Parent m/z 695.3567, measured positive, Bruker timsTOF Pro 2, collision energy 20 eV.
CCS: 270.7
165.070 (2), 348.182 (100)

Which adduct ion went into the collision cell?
[2M+H]+
Formula:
C20H21N5O
Composition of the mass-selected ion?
C40H43N10O2+
Identify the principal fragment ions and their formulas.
348.182 C20H22N5O+
Groups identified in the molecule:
tertiary amine, benzene ring, piperazine
Compound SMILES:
C1CN(C2c3ccccc3-c3ccccc32)CCN1Cc1nc(=O)[nH][nH]1
